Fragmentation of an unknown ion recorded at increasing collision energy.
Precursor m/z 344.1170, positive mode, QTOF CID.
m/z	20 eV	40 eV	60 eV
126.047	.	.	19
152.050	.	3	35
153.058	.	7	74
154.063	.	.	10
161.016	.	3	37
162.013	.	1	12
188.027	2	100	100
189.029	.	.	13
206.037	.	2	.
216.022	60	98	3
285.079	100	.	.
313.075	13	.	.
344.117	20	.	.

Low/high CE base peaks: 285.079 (C16H14ClN2O+) / 188.027 (C11H7ClN+).
In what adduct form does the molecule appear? [M+H]+
Note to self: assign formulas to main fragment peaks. 313.075 C17H14ClN2O2+; 285.079 C16H14ClN2O+; 216.022 C12H7ClNO+; 188.027 C11H7ClN+; 153.058 C11H7N+; 152.050 C11H6N+
Best-fit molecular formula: C18H18ClN3O2
Q: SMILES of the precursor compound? CNC(=O)C1CCCN1C(=O)c1cncc(-c2ccc(Cl)cc2)c1
